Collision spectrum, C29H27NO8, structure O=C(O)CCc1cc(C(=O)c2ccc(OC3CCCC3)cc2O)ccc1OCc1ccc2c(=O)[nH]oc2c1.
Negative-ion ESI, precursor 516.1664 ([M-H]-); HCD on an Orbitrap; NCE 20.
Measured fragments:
164.0352 312 C8H6NO3-
221.0815 22
312.0867 57 C17H14NO5-
351.1221 999 C21H19O5-
369.1328 275 C21H21O6-
516.1638 650 C29H26NO8-
